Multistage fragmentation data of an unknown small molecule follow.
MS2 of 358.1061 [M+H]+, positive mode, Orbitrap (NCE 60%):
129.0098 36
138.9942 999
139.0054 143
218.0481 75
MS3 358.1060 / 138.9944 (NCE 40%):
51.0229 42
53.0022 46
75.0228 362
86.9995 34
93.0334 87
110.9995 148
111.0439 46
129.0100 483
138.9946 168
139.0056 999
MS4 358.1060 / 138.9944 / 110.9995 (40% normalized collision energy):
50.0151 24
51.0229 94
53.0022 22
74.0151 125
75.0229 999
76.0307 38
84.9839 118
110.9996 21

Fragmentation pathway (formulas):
C17H17ClN5O2+, minus C10H13N5O gives C7H4ClO+, minus CO gives C6H4Cl+
1. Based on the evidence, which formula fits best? C17H16ClN5O2
2. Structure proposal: Cc1cc(NC(=O)c2ccccc2Cl)n(-c2nc(=O)c(C)c(C)[nH]2)n1
